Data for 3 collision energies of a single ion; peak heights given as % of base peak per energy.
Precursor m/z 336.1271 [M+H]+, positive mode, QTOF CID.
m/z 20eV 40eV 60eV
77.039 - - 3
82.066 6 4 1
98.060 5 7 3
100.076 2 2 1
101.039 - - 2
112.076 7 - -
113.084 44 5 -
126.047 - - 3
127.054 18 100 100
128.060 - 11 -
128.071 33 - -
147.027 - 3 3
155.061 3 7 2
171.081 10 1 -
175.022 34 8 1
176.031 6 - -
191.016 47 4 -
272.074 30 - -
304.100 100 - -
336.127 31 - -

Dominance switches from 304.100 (C16H18NO3S+) to 127.054 (C10H7+) across the collision energy range.
fragments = 304.100 C16H18NO3S+; 272.074 C15H14NO2S+; 191.016 C10H7O2S+; 175.022 C10H7OS+; 128.071 C6H10NO2+; 127.054 C10H7+; 113.084 C6H11NO+
formula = C17H21NO4S
smiles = COCC1CC(OC)CN1S(=O)(=O)c1ccc2ccccc2c1
